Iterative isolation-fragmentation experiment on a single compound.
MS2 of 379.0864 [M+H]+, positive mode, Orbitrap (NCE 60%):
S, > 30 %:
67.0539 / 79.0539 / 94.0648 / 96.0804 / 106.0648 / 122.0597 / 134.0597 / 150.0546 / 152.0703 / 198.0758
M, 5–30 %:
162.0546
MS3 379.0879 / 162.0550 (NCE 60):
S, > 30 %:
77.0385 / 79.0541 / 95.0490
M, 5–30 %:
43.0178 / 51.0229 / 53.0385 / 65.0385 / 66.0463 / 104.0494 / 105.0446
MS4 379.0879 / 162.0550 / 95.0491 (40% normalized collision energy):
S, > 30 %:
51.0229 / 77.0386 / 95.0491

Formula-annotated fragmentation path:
C18H20ClN2O3S+, minus C9H12ClNOS gives C9H8NO2+
1. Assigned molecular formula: C18H19ClN2O3S
2. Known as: 7-chloro-5-[2-(oxan-4-yl)-1,3-oxazole-4-carbonyl]-2,3,4,5-tetrahydro-1,5-benzothiazepine
3. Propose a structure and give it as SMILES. O=C(c1coc(C2CCOCC2)n1)N1CCCSc2ccc(Cl)cc21
